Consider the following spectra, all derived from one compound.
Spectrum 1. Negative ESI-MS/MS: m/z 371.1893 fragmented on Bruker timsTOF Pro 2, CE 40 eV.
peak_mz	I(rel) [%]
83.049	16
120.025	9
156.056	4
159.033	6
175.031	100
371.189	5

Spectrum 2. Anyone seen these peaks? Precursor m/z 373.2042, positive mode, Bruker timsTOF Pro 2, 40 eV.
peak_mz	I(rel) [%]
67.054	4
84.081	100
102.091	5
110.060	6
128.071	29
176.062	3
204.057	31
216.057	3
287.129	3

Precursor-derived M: 372.1966 from 371.1893 as [M-H]-; 372.1969 from 373.2042 as [M+H]+.
What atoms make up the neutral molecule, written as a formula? C20H25FN4O2
Can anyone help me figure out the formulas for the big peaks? from the [M-H]- precursor, 156.056 C9H6N3-; 83.049 C5H7O-
SMILES: O=C(Nc1cnn(-c2ccccc2F)c1)N1CCC(OC2CCCC2)CC1
